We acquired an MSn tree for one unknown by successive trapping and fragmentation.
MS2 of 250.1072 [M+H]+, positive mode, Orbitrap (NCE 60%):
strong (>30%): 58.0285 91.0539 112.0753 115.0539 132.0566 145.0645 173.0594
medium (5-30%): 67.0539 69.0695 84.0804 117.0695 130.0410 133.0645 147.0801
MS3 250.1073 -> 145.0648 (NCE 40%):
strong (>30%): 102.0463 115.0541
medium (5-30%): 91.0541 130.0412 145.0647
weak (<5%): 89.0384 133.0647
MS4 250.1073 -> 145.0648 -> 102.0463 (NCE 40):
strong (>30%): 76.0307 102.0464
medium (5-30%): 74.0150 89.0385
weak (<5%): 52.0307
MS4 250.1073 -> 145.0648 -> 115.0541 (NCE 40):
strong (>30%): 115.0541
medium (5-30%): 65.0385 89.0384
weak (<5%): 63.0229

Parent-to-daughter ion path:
C13H16NO4+ -(C3H7NO3)-> C10H9O+ -(C2H3O)-> C8H6+
C13H16NO4+ -(C3H7NO3)-> C10H9O+ -(CH2O)-> C9H7+
Formula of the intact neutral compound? C13H15NO4
Give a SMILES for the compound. COc1cccc(C2C(C(=O)O)CC(=O)N2C)c1
